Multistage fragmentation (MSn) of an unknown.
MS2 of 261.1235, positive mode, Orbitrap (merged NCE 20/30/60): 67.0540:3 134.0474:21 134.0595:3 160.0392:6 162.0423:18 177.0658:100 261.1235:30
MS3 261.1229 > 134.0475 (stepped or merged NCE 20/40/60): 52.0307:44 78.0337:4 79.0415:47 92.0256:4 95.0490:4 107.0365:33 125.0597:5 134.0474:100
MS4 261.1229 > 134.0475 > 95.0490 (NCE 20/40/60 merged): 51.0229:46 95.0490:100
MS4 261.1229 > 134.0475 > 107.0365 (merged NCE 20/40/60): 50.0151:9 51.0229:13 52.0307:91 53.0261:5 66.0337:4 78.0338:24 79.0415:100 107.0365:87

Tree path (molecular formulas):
C14H17N2O3+ -(C7H11O2)-> C7H6N2O+ -(CHN)-> C6H5NO+
ADDUCT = [M+H]+
FORMULA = C14H16N2O3
SMILES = COc1ccc2c(=O)n(CC3(O)CCC3)cnc2c1
